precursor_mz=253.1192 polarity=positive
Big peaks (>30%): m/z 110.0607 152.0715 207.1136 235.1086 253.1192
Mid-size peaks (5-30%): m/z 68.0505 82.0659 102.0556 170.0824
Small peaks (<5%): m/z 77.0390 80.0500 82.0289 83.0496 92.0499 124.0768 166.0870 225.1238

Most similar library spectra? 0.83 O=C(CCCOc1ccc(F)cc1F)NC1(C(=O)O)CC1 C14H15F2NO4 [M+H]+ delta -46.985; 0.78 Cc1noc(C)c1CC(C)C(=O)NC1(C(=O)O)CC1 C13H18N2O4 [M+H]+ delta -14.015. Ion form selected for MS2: [M+H]+. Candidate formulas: C15H15F3 (-2.6 ppm), C12H16N2O4 (+3.6 ppm), C12H17ClN4 (-8.9 ppm), C13H17FN2S (+9.0 ppm); 15 CHNOPSFCl formulas within 10 ppm. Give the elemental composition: C12H16N2O4. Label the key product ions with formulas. 235.1086 C12H15N2O3+; 207.1136 C11H15N2O2+; 152.0715 C8H10NO2+; 124.0768 C7H10NO+; 110.0607 C6H8NO+; 102.0556 C4H8NO2+; 82.0659 C5H8N+; 68.0505 C4H6N+. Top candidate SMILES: Cc1noc(C)c1CCC(=O)NC1(C(=O)O)CC1. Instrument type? Bruker timsTOF Pro 2. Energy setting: stepped 20/40/60 eV. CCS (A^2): 152.6.
